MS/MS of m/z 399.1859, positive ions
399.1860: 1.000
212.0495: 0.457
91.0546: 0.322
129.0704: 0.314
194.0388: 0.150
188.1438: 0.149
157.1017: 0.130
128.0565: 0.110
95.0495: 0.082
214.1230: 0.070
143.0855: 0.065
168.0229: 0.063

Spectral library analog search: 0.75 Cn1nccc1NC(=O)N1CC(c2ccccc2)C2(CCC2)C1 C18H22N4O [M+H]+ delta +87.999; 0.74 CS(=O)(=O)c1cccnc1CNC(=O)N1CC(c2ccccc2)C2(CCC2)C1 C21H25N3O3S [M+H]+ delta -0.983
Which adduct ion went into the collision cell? [M+H]+
Composition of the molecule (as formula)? C21H26N4O2S
Assign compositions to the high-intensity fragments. 214.1230 C14H16NO+, 194.0388 C8H8N3OS+, 188.1438 C13H18N+, 157.1017 C12H13+, 143.0855 C11H11+, 129.0704 C10H9+, 95.0495 C6H7O+, 91.0546 C7H7+
Molecular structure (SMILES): O=C(Nc1nnc(C2CCOCC2)s1)N1CC(c2ccccc2)C2(CCC2)C1
Identify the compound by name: N-[5-(oxan-4-yl)-1,3,4-thiadiazol-2-yl]-8-phenyl-6-azaspiro[3.4]octane-6-carboxamide
Instrument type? Bruker timsTOF Pro 2
CE: stepped 20/40/60 eV
Collision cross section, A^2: 206.1
